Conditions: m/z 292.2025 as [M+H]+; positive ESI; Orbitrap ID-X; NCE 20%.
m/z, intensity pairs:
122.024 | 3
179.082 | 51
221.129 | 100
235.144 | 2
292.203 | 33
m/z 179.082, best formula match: C9H11N2O2+
Which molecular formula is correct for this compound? C16H25N3O2
Anyone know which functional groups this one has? amide, tertiary amine, pyridine
Best-matching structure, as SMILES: CC(C)Oc1ccc(C(=O)NCC(C)N(C)C2CC2)cn1
